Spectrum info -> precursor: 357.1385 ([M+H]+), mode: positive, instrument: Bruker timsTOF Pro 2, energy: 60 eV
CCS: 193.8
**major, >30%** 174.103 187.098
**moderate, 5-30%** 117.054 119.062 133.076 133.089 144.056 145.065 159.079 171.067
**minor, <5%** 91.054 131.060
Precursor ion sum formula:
C18H21N4O2S+
Major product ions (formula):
187.098 C10H11N4+, 174.103 C10H12N3+, 144.056 C8H6N3+, 133.089 C9H11N+, 91.054 C7H7+
Identify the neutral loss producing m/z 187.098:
C8H10O2S
Elemental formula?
C18H20N4O2S
What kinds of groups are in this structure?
sulfonamide; benzene ring
Any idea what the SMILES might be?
n1cncn1-c1ccc(C(C)N(C)S(=O)(=O)Cc2ccccc2)cc1
